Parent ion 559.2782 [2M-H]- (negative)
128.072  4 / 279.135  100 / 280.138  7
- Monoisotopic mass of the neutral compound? 280.1423
- Best-fit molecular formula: C14H20N2O4
- Main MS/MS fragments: 279.135 C14H19N2O4-; 128.072 C6H10NO2-
- Rings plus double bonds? 6
- Which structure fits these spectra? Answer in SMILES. Cc1noc(C)c1CCC(=O)N(CCC(=O)O)C1CC1
- Instrument: Bruker timsTOF Pro 2
- CE: 20 eV
- CCS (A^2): 231.2
